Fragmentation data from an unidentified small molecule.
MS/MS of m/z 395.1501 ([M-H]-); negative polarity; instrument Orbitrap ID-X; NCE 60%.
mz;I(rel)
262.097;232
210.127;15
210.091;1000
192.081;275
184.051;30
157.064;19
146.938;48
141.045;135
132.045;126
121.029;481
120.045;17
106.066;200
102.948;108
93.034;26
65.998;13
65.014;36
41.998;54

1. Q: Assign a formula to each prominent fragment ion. 262.097 C16H12N3O-; 141.045 C9H5N2-; 106.066 C7H8N-
2. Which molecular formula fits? C24H20N4O2
3. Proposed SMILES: Cc1ccccc1NC(=O)c1cnn(-c2ccccc2)c1NC(=O)c1ccccc1
